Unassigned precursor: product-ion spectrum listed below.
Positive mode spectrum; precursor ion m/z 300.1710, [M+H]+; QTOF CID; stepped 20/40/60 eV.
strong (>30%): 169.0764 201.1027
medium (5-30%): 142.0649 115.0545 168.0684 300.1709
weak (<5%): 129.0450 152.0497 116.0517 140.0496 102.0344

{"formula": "C17H21N3O2", "smiles": "COC1CC(C(=O)N2CCCC2)N(c2ccc(C#N)cc2)C1"}
